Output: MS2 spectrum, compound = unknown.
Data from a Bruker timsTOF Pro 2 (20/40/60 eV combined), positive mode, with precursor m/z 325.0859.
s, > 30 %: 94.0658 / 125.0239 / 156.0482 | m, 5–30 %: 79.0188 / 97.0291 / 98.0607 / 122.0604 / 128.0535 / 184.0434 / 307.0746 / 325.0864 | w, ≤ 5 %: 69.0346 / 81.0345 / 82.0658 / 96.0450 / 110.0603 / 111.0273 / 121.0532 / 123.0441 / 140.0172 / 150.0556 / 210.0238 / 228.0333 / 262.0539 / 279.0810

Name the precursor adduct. [M+H]+
Molecular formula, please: C14H16N2O5S
Proposed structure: c1cc(CNC(=O)C2CSC3(C)CCC(=O)N23)oc1C(=O)O
